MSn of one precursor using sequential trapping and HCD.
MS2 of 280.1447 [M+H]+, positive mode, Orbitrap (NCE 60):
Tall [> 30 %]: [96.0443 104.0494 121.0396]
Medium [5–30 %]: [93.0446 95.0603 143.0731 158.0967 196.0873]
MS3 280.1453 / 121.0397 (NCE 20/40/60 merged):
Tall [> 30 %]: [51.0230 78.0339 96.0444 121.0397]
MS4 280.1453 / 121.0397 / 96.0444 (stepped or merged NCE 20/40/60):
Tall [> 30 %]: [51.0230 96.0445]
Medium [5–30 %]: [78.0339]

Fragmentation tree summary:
C17H18N3O+, minus C11H13N gives C6H5N2O+
What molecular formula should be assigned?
C17H17N3O
SMILES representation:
CCCc1c(-c2ccccc2)[nH]n(-c2ccccn2)c1=O
